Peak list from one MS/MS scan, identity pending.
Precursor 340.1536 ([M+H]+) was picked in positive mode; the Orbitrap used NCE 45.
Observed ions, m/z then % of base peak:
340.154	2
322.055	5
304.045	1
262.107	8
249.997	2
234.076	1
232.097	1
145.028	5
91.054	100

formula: C20H21NO4
smiles: CCOC(=O)COc1cccc2c1CCN(Cc1ccccc1)C2=O
